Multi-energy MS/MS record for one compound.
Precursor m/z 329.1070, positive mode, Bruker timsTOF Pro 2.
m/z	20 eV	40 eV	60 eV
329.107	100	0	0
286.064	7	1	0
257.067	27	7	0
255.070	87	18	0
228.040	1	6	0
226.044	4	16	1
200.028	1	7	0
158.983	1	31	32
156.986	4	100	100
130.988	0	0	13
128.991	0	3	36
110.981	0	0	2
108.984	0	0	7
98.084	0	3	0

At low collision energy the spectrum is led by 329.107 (C15H19ClFN2O3+); at high energy, 156.986 (C7H3ClFO+) takes over.
Adduct	[M+H]+
Fragments	255.070 C12H13ClFN2O+, 226.044 C11H10ClFNO+, 156.986 C7H3ClFO+, 128.991 C6H3ClF+
Formula	C15H18ClFN2O3
Smiles	COC(=O)CCN1CCN(C(=O)c2c(F)cccc2Cl)CC1
